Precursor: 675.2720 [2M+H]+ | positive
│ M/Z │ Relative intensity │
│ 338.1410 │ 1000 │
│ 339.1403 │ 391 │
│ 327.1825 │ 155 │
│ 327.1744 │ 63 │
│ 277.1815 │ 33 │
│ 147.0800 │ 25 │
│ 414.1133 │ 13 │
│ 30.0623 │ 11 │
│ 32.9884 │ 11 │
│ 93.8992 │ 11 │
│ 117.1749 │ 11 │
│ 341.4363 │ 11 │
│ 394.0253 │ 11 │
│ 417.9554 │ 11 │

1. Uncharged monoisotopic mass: 337.1314
2. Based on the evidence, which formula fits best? C20H19NO4
3. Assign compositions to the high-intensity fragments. 338.1410 C20H20NO4+
4. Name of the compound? 2-oxo-1,2,3,4-tetrahydroquinolin-6-yl 2-(2,3-dihydro-1H-inden-5-yloxy)acetate
5. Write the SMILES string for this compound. O=C1CCc2cc(OC(=O)COc3ccc4c(c3)CCC4)ccc2N1
6. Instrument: Bruker timsTOF Pro 2
7. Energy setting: 20 eV
8. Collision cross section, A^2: 282.7
